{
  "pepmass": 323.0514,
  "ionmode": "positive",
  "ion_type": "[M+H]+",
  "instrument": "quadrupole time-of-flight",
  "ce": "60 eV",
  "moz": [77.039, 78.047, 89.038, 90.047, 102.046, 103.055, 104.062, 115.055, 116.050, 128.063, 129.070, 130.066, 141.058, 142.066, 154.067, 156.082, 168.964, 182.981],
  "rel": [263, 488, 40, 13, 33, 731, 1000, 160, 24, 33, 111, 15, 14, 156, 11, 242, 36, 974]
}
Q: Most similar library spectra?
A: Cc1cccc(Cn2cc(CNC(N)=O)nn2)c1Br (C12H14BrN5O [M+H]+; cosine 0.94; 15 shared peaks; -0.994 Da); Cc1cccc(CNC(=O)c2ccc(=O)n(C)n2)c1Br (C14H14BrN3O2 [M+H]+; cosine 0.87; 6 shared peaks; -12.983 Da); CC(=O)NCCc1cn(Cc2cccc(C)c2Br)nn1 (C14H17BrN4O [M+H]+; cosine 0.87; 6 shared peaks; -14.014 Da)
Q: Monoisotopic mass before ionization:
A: 322.0429
Q: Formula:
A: C13H15BrN4O
Q: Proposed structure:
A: CC(=O)NCc1cn(Cc2cccc(C)c2Br)nn1
